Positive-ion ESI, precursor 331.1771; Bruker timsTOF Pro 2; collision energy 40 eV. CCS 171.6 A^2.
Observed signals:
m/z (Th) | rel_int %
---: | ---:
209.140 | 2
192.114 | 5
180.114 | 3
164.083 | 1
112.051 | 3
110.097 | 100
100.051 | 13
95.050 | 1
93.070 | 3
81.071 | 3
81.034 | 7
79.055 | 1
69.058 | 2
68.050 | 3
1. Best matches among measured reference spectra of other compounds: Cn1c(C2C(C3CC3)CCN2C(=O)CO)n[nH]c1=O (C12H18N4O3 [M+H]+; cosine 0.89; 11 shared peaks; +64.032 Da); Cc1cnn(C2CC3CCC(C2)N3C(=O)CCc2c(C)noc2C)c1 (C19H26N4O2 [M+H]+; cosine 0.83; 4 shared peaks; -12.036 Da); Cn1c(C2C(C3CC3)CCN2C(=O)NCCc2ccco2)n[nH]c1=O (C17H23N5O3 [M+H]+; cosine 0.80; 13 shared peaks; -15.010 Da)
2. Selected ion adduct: [M+H]+
3. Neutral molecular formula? C17H22N4O3
4. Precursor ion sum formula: C17H23N4O3+
5. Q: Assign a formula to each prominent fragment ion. 192.114 C10H14N3O+; 112.051 C4H6N3O+; 110.097 C7H12N+; 100.051 C3H6N3O+; 81.034 C5H5O+
6. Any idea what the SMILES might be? Cn1c(C2C(C3CC3)CCN2C(=O)CCc2ccco2)n[nH]c1=O
7. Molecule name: 3-{3-cyclopropyl-1-[3-(furan-2-yl)propanoyl]pyrrolidin-2-yl}-4-methyl-4,5-dihydro-1H-1,2,4-triazol-5-one
